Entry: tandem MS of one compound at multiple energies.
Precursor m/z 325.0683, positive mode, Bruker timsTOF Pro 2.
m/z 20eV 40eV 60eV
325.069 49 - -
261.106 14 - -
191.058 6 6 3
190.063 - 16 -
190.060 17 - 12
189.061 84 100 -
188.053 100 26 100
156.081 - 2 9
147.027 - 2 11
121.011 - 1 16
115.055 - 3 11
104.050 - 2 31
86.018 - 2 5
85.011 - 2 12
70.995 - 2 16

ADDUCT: [M+H]+
FRAGMENTS: 189.061 C11H11NS+, 188.053 C11H10NS+, 70.995 C3H3S+
FORMULA: C14H16N2O3S2
NAME: 2-[(4-methyl-2-phenyl-1,3-thiazol-5-yl)methanesulfonyl]propanamide
SMILES: Cc1nc(-c2ccccc2)sc1CS(=O)(=O)C(C)C(N)=O
